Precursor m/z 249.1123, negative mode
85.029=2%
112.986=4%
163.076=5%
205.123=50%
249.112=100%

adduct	[M-H]-
candidate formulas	C8H19N4O3P (+0.4 ppm), C15H19FS (+1.7 ppm), C7H15FN6O3 (+2.4 ppm), C12H20F2OS (-2.9 ppm), C14H18O4 (-3.7 ppm); 6 CHNOPSFCl formulas within 5 ppm
formula	C14H18O4
precursor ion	C14H17O4-
class	Organoheterocyclic compounds > Benzopyrans > 1-benzopyrans
smiles	O1c2c(C)c(C)c(O)c(C)c2CCC1(C)C(=O)O
name	Trolox
instrument	Orbitrap ID-X
collision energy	NCE 20
